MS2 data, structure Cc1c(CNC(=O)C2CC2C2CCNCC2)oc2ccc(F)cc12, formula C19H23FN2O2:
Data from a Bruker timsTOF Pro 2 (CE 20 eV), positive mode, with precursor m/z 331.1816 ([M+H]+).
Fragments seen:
152.1078 | 24 / 163.0562 | 100 <C10H8FO+> / 169.1349 | 6 <C9H17N2O+> / 181.1340 | 4 <C10H17N2O+> / 331.1823 | 81 <C19H24FN2O2+>
